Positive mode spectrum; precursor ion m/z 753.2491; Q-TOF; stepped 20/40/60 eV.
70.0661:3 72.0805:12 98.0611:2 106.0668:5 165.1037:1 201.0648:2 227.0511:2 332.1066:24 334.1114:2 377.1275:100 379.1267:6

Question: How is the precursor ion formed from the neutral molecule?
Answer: [2M+H]+
Question: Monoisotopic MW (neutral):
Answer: 376.1205
Question: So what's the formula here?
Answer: C17H20N4O4S
Question: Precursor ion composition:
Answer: C34H41N8O8S2+
Question: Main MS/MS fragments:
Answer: 377.1275 C17H21N4O4S+; 332.1066 C16H18N3O3S+; 106.0668 C7H8N+; 72.0805 C4H10N+; 70.0661 C4H8N+
Question: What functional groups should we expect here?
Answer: amide; aniline nitrogen; sulfonamide; benzene ring; pyrrolidine
Question: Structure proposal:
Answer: NC(=O)Cc1ccc(NS(=O)(=O)c2c[nH]c(C(=O)N3CCCC3)c2)cc1
